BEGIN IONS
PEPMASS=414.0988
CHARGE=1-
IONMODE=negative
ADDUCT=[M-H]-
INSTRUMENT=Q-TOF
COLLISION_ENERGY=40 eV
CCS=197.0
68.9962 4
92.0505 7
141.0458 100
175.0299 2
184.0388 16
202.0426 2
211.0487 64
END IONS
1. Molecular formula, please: C20H13F4N5O
2. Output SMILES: O=C(Nc1ccc(-n2cccn2)c(F)c1)c1cnn(-c2ccccc2)c1C(F)(F)F
3. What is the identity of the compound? N-[3-fluoro-4-(1H-pyrazol-1-yl)phenyl]-1-phenyl-5-(trifluoromethyl)-1H-pyrazole-4-carboxamide
